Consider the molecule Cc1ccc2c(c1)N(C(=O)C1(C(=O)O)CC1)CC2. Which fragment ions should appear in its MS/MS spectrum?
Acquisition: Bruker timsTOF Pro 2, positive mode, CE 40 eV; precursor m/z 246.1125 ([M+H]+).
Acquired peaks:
+++, over 30%	95.0136 / 113.0239 / 119.0732 / 134.0970 / 142.0654 / 160.0758
++, 5 to 30%	105.0702 / 115.0546 / 117.0583 / 132.0812 / 167.0739 / 228.1032
